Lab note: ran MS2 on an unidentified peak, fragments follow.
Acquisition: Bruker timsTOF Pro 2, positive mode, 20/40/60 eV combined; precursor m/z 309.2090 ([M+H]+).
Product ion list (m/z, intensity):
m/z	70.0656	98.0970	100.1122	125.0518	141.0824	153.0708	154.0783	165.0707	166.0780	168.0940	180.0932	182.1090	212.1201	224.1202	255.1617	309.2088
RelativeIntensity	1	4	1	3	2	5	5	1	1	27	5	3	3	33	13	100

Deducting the [M+H]+ adduct from the precursor gives 309.2090 - 1.0073 = 308.2017 Da.
15 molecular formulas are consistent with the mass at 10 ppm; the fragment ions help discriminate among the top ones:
C16H25FN4O +1.6 ppm, 100%
C13H26F2N4O2 -2.1 ppm, 69%
C19H24N4 +5.3 ppm, 95%
C11H28N6O2S +7.4 ppm, 66%
Only C16H25FN4O explains m/z 125.0518, assigning it to C6H6FN2+; C19H24N4 does not.
Note: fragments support C16H25FN4O best. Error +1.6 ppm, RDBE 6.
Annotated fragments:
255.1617 C12H20FN4O+, loss of C4H6
224.1202 C11H15FN3O+, loss of C5H11N
212.1201 C10H15FN3O+, loss of C6H11N
180.0932 C9H11FN3+, loss of C7H15NO
168.0940 C8H11FN3+, loss of C8H15NO
154.0783 C7H9FN3+, loss of C9H17NO
98.0970 C6H12N+, loss of C10H14FN3O
Spectrum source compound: CCc1ncnc(N2CCOC(CN(C)CC3CC3)C2)c1F, C16H25FN4O.
